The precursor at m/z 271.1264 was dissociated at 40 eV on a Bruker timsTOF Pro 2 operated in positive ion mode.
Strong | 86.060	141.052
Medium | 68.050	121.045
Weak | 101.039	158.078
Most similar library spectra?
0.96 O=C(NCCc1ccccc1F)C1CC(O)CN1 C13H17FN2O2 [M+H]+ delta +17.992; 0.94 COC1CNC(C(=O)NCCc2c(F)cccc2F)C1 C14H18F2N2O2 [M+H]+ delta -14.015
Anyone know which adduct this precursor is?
[M+H]+
Monoisotopic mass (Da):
270.1180
Formulas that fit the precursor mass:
C10H17F3N2O3 (0.0 ppm), C8H14N8O3 (+0.9 ppm), C13H16F2N2O2 (+4.2 ppm), C8H17ClF2N6 (+7.4 ppm), C10H20F2N2O2S (-8.3 ppm); 22 CHNOPSFCl formulas within 10 ppm
Candidate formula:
C13H16F2N2O2
Formula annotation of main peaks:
141.052 C8H7F2+; 101.039 C8H5+; 86.060 C4H8NO+; 68.050 C4H6N+
Structure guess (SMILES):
Fc1cccc(F)c1CCNC(=O)C1CC(O)CN1
